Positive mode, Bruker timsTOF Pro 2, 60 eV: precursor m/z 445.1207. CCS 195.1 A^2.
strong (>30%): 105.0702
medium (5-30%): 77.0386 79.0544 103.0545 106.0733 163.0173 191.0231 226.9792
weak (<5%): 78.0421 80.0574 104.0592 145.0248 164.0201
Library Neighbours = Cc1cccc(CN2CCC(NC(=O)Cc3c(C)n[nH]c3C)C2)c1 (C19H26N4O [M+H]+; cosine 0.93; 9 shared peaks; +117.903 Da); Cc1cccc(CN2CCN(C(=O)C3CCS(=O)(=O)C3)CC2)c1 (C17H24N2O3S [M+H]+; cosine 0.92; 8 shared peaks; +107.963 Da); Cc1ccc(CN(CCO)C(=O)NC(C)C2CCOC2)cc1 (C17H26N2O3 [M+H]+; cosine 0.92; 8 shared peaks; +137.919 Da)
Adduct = [M+H]+
Formula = C20H20F4N2O3S
Fragments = 105.0702 C8H9+; 103.0545 C8H7+; 79.0544 C6H7+; 77.0386 C6H5+
Groups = lactam; sulfonamide; benzene ring; trifluoromethyl; aryl fluoride
Smiles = O=C1CC(CNS(=O)(=O)c2ccc(F)c(C(F)(F)F)c2)CN1CCc1ccccc1
